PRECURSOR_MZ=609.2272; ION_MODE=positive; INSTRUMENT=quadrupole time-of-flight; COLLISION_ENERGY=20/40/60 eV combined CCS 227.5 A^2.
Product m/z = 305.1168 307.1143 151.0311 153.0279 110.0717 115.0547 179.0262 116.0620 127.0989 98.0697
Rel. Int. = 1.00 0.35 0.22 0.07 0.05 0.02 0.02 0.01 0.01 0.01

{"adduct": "[2M+H]+", "formula": "C15H17ClN4O", "fragments": "305.1168 C15H18ClN4O+; 151.0311 C9H8Cl+; 110.0717 C5H8N3+", "smiles": "Cc1nnc(CNC(=O)C2(c3ccc(Cl)cc3)CC2)n1C"}
